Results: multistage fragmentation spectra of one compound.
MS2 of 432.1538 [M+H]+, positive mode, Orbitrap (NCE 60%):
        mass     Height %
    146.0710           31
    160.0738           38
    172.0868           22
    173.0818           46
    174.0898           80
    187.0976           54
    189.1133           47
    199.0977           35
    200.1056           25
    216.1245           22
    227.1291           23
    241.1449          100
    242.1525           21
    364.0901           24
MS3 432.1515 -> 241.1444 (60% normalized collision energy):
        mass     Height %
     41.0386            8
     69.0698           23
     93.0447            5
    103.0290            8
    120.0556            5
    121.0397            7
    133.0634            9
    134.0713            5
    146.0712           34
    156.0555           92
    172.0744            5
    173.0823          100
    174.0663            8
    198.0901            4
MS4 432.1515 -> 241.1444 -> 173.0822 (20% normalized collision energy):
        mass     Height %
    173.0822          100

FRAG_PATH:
C20H26N5O2S2+ -(C6H9NO2S2)-> C14H17N4+ -(C5H8)-> C9H9N4+
- Top-ranked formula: C20H25N5O2S2
- Title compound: (Chimeric precursor selection)
- Deduced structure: O=S(=O)(c1cccs1)N1CCCC2(C1)Nc1cccnc1N=C2NC1CCCC1
